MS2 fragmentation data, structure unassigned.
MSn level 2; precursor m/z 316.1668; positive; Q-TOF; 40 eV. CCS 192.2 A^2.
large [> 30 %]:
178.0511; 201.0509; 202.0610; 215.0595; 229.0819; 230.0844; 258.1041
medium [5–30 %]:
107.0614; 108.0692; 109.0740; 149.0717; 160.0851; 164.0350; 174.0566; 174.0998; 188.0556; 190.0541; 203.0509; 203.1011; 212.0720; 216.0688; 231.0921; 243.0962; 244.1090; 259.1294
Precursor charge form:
[M+H]+
MolecularFormula:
C17H21N3O3
What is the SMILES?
CCOc1cc(NC(=O)c2cc(C)nc(C)n2)cc(OCC)c1
